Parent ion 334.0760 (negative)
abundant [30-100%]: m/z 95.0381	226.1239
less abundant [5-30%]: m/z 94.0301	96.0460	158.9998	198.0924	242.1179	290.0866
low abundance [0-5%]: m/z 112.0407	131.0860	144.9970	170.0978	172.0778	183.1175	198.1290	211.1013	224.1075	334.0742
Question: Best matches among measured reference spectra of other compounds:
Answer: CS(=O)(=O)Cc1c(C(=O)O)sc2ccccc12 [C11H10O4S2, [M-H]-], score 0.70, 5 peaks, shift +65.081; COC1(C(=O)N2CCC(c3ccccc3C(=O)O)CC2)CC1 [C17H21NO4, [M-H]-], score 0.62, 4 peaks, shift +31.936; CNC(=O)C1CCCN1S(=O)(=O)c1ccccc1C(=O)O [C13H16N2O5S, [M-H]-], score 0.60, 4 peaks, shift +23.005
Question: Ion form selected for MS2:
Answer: [M-H]-
Question: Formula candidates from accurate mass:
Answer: C14H11F2N5O3 (+0.8 ppm), C16H17NO5S (+1.6 ppm), C9H15ClFN9S (-3.3 ppm), C8H22ClN5O3S2 (-5.9 ppm); 81 CHNOPSFCl formulas within 10 ppm
Question: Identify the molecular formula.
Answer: C16H17NO5S
Question: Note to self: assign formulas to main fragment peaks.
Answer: 290.0866 C15H16NO3S-; 158.9998 C5H5NO3S-
Question: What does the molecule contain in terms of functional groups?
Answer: carboxylic acid, sulfonamide, benzene ring, furan
Question: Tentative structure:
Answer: Cc1ccccc1C1(NS(=O)(=O)c2cc(C)c(C(=O)O)o2)CC1
Question: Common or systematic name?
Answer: 3-methyl-5-{[1-(2-methylphenyl)cyclopropyl]sulfamoyl}furan-2-carboxylic acid
Question: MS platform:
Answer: Bruker timsTOF Pro 2
Question: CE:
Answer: 20 eV
Question: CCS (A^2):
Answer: 170.8
